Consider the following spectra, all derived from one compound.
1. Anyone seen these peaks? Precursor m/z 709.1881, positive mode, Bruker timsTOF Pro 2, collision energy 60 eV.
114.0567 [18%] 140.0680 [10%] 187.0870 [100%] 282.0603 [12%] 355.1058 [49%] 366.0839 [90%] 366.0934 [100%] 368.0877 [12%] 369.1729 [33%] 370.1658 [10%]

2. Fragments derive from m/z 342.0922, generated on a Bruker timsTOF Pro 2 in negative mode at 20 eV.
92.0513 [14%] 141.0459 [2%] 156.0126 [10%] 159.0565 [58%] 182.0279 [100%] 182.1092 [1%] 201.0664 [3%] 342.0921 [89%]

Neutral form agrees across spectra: 343.0994 from 709.1881 as [2M+Na]+; 343.0995 from 342.0922 as [M-H]-.
- From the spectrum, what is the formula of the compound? C17H17N3O3S
- Annotate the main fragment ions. from the [2M+Na]+ precursor, 187.0870 C11H11N2O+
- Propose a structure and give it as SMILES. O=C(NCCS(=O)(=O)Nc1ccccc1)c1cccc2cc[nH]c12
